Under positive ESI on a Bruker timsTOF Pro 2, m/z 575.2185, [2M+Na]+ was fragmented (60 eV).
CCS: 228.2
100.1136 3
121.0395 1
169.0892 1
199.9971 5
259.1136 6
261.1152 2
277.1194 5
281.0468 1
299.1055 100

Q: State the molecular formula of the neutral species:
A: C11H20N2O4S
Q: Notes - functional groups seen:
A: carboxylic acid; sulfonamide; piperidine; pyrrolidine
Q: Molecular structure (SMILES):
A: C(=O)(O)C1CCN(S(=O)(=O)N2CCCC(C)C2)C1
